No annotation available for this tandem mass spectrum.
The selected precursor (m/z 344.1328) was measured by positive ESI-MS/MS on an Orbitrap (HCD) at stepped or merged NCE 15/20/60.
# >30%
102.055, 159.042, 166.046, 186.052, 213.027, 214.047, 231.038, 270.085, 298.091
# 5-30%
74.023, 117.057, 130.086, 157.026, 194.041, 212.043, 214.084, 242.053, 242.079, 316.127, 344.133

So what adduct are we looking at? [M+H]+
State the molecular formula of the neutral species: C14H16F3N5O2
Tentative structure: CCOCCCNC(=O)c1nnn(-c2ccc(C(F)(F)F)cc2)n1
